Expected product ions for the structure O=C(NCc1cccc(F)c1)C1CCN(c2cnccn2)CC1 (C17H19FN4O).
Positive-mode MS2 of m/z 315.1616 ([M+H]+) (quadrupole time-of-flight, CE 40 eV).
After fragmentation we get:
81.046 = 0.270; 82.066 = 0.437 C5H8N+; 96.057 = 0.072; 108.056 = 1.000; 109.045 = 0.496 C7H6F+; 133.074 = 0.075; 134.072 = 0.296; 145.077 = 0.139; 162.103 = 0.928 C9H12N3+; 172.088 = 0.079; 190.098 = 0.277 C10H12N3O+; 315.163 = 0.096 C17H20FN4O+
